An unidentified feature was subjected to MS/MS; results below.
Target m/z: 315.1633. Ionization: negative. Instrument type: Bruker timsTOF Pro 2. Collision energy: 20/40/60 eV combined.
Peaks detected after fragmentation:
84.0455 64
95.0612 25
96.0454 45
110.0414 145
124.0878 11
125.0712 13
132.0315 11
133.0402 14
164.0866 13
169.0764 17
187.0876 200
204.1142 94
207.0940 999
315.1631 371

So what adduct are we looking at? [M-H]-. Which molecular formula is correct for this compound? C17H21FN4O. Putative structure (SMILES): c1cccc(N2CCC(C(=O)NCc3cc(CC)n[nH]3)C2)c1F.
